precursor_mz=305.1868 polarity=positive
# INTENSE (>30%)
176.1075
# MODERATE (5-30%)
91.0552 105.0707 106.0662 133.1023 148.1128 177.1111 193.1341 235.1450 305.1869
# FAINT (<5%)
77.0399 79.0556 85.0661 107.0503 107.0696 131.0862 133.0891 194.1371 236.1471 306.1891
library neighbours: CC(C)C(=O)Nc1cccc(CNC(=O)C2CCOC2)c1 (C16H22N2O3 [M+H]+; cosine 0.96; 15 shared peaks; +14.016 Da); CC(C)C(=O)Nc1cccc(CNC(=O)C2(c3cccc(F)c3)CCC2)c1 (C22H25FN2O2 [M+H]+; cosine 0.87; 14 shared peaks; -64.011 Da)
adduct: [M+H]+
neutral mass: 304.1787
formula: C17H24N2O3
diagnostic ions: 91.0552 = benzyl/tropylium, 77.0399 = phenyl
groups: amide, benzene ring
smiles: CC(C)C(=O)Nc1cccc(CNC(=O)C2CCOCC2)c1
instrument: Bruker timsTOF Pro 2
collision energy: stepped 20/40/60 eV
ccs: 174.0
